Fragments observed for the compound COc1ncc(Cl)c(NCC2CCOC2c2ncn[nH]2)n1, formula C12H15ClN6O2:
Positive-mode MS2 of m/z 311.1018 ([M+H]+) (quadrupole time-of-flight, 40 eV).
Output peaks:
x=172.028 y=673;
x=166.098 y=203;
x=160.028 y=999;
x=152.083 y=862;
x=143.001 y=385;
x=140.083 y=55;
x=134.072 y=213;
x=124.088 y=130;
x=122.072 y=585;
x=98.036 y=149;
x=96.020 y=75;
x=95.061 y=68;
x=83.050 y=284;
x=82.041 y=56
